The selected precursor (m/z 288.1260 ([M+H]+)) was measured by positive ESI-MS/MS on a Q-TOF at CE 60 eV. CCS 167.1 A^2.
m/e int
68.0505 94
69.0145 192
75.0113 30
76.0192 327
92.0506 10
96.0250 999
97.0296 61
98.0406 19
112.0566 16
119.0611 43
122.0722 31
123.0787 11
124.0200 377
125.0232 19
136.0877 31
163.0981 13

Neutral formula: C14H14FN5O. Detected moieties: amide, pyridine, aryl fluoride. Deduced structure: c1(C(=O)N2CCn3c(nnc3C3CC3)C2)ccncc1F.
